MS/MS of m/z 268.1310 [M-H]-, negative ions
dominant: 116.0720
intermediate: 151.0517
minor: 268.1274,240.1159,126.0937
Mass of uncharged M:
269.1376
Molecular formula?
C12H19N3O4
Fragment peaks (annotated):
151.0517 C7H7N2O2-; 126.0937 C7H12NO-; 116.0720 C5H10NO2-
List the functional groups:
carboxylic acid, amide, secondary amine
Give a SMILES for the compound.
CCCC(NCCC(=O)Nc1cc(C)on1)C(=O)O
Identify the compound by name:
2-({2-[(5-methyl-1,2-oxazol-3-yl)carbamoyl]ethyl}amino)pentanoic acid
Which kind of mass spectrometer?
Bruker timsTOF Pro 2
Energy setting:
20 eV
CCS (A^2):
171.8
